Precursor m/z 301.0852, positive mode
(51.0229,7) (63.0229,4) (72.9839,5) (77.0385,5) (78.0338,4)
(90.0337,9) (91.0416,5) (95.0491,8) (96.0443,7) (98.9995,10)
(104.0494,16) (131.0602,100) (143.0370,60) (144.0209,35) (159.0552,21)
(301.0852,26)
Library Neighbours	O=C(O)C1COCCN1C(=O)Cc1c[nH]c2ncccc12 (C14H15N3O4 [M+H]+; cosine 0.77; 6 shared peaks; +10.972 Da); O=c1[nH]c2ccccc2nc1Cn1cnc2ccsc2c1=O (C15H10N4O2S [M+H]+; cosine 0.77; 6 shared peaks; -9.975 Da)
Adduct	[M+H]+
Formula	C15H13ClN4O
Precursor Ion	C15H14ClN4O+
Smiles	c1ccc2c(CC(=O)NCc3cc(Cl)ccn3)c[nH]c2n1
Instrument	Orbitrap ID-X, MSn scans merged into one pseudo-MS2
Collision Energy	NCE 20/30/40/60 merged
